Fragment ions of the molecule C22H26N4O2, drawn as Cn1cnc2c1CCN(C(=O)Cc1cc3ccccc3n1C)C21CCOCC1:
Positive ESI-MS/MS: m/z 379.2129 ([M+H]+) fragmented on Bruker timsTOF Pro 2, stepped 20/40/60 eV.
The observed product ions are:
mz,intensity
133.0768,188
144.0815,59
147.0923,174
148.0996,151
161.1077,93
172.0765,37
204.1143,777
216.1141,121
234.1246,436
349.2032,120
361.2027,69
379.2147,999
CCS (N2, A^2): 189.6
